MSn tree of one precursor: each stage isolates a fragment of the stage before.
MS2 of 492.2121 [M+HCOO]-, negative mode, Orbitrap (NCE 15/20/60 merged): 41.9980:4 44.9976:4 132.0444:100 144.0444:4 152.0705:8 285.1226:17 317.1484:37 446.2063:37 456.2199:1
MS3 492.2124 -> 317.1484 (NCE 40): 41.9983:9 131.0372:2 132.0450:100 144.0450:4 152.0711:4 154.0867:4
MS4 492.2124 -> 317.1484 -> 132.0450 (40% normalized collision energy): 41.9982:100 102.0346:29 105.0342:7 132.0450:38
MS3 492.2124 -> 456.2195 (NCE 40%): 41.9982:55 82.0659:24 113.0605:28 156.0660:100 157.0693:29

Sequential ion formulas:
C27H30N3O6- -(C10H9NO2)-> C17H21N2O4- -(C9H15NO3)-> C8H6NO-
1. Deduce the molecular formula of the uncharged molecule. C26H29N3O4
2. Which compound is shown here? EiM08-03966
3. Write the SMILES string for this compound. c1ccc2c(CC(NC(=O)C(CC(C)C)N3Cc4ccccc4C3=O)C(=O)OC)c[nH]c2c1
